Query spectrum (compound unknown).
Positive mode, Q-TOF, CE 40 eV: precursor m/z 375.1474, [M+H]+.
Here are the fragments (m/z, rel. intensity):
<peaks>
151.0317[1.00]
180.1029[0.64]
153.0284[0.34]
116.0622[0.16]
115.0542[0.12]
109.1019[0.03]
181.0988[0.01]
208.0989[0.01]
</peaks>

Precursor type [M+H]+; M(neutral) = 375.1474 - 1.0073 = 374.1401 Da.
Taking C20H23ClN2O3 from the 106 candidates at 10 ppm (+1.1 ppm error, RDBE 10).
Fragment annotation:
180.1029 C10H14NO2+, loss of C10H10ClNO
151.0317 C9H8Cl+, loss of C11H16N2O3
116.0622 C9H8+, loss of C11H16ClN2O3
115.0542 C9H7+, loss of C11H17ClN2O3
Candidate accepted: CC(C(=O)NC1CCc2cc(Cl)ccc21)N1C(=O)C2CCCCC2C1=O, C20H23ClN2O3.
